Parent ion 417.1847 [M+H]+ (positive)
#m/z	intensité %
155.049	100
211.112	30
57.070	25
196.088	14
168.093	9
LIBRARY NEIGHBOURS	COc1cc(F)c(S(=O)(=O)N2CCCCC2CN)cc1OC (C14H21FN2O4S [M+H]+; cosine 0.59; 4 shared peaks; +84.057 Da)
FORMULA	C22H28N2O4S
PRECURSOR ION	C22H29N2O4S+
SMILES	C1(C)SC2=NC(C)=C(C(=O)OCCOC)C(c3ccc(C(C)(C)C)cc3)N2C1=O
INSTRUMENT	Orbitrap ID-X
COLLISION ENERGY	NCE 60
